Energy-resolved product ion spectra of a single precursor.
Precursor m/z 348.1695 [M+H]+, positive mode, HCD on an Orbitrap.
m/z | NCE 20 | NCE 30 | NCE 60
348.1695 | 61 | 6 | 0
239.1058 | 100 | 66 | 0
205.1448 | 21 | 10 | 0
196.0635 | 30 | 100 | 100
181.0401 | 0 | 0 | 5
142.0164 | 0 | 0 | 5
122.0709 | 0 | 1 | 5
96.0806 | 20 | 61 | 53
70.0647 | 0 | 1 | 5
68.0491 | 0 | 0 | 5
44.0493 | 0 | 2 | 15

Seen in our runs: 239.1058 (C11H16ClN4+) tops the low-energy scan, 196.0635 (C9H11ClN3+) tops the high-energy scan.
1. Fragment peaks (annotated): 239.1058 C11H16ClN4+, 205.1448 C11H17N4+, 196.0635 C9H11ClN3+, 96.0806 C6H10N+, 44.0493 C2H6N+
2. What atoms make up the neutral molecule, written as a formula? C16H22ClN7
3. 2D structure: CN(c1ncc(Cl)cn1)C1CCN(Cc2nnc3n2CCC3)CC1
